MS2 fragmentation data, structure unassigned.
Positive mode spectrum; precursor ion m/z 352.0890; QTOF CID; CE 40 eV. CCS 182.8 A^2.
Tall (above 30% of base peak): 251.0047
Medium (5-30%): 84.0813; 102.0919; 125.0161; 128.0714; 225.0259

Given [M+H]+, one obtains M = 352.0890 - 1.0073 = 351.0817 Da.
formula_candidates=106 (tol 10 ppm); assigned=C16H18ClN3O2S; error=+2.6 ppm; rdbe=9
With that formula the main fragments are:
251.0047 C11H8ClN2OS+, loss of C5H11NO
225.0259 C10H10ClN2S+, loss of C6H9NO2
128.0714 C6H10NO2+, loss of C10H9ClN2S
125.0161 C5H5N2S+, loss of C11H14ClNO2
102.0919 C5H12NO+, loss of C11H7ClN2OS
84.0813 C5H10N+, loss of C11H9ClN2O2S; tetrahydropyridinium (piperidine type)
Fragment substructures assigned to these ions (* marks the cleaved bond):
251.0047 *C(=O)Nc1ncc(Cc2ccccc2Cl)s1
225.0259 *Nc1ncc(Cc2ccccc2Cl)s1
128.0714 *C(=O)N1CCCC(O)C1
102.0919 *N1CCCC(O)C1
Our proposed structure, O=C(Nc1ncc(Cc2ccccc2Cl)s1)N1CCCC(O)C1, matches the formula C16H18ClN3O2S.
Closely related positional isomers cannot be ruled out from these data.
